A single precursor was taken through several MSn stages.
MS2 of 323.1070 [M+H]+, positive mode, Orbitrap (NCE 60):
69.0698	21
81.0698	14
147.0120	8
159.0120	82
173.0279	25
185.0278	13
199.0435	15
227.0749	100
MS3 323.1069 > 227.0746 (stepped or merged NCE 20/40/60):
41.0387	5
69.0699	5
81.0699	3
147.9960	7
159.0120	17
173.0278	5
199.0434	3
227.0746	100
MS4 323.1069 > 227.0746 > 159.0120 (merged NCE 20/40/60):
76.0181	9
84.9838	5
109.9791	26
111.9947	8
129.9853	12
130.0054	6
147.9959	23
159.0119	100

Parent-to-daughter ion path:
C15H17ClFN4O+ -(C4H4N2O)-> C11H13ClFN2+ -(C5H8)-> C6H5ClFN2+
Molecular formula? C15H16ClFN4O. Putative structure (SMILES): C1CC(COc2ncccn2)CCN1c1ncc(Cl)cc1F.
